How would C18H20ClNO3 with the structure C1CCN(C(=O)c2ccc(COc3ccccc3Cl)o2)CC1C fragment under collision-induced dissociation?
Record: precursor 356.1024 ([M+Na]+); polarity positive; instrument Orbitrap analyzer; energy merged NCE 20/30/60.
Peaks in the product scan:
356.1020 = 100 [C18H20ClNNaO3+];
229.1073 = 72 [C12H16NNaO2+];
321.1340 = 4 [C18H20NNaO3+];
320.1258 = 4 [C18H19NNaO3+];
126.1273 = 4;
81.0332 = 2 [C5H5O+]
